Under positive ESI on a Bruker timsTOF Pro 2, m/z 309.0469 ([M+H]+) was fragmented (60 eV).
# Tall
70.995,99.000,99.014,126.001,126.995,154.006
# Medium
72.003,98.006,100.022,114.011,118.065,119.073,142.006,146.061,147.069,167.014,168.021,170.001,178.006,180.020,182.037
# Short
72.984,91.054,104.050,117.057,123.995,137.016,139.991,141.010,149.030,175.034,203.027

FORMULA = C14H13ClN2O2S
NAME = 8-chloro-2-methyl-4-(4-methyl-1,3-thiazole-5-carbonyl)-3,4-dihydro-2H-1,4-benzoxazine
SMILES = Cc1ncsc1C(=O)N1CC(C)Oc2c(Cl)cccc21
